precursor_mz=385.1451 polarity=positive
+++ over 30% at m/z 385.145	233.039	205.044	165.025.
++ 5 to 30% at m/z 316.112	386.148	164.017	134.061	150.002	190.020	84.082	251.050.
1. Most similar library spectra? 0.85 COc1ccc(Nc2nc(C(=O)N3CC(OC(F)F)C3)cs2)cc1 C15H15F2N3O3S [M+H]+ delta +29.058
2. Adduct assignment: [M+H]+
3. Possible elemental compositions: C12H26Cl2N8S (0.0 ppm), C18H20N6O2S (+2.5 ppm), C22H24O4S (-4.4 ppm), C14H22F2N2O8 (+8.9 ppm); 126 CHNOPSFCl formulas within 10 ppm
4. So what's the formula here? C18H20N6O2S
5. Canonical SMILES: COc1ccc(Nc2nc(C(=O)N3CCCCC3c3nc[nH]n3)cs2)cc1
6. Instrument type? Bruker timsTOF Pro 2
7. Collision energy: stepped 20/40/60 eV
8. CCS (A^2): 191.0
